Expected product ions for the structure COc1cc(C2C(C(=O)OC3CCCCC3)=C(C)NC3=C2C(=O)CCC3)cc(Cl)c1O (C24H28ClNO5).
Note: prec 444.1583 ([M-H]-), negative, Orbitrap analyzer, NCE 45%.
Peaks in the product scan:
m/e: 141.9814; 286.1428; 203.0571; 160.0753; 159.0677; 157.0047; 204.0649
Abund: 1000; 297; 107; 99; 62; 58; 29
ann: C6H3ClO2-; -; C11H9NO3-; C10H10NO-; -; C7H6ClO2-; C11H10NO3-
